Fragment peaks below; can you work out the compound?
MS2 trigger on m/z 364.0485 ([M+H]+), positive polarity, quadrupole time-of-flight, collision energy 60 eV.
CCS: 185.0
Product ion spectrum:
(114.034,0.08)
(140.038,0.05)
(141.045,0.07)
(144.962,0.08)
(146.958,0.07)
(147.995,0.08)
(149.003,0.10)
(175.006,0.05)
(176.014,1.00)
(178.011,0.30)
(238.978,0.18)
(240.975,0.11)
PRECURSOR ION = C14H12Cl2N7O+
FRAGMENTS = 238.978 C10H5Cl2N2O+; 175.006 C9H4ClN2+; 144.962 C6H3Cl2+; 141.045 C9H5N2+; 140.038 C9H4N2+
FORMULA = C14H11Cl2N7O
SMILES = O=C(NC1(c2nnn[nH]2)CC1)c1ccn(-c2ccc(Cl)cc2Cl)n1
NAME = 1-(2,4-dichlorophenyl)-N-[1-(1H-1,2,3,4-tetrazol-5-yl)cyclopropyl]-1H-pyrazole-3-carboxamide
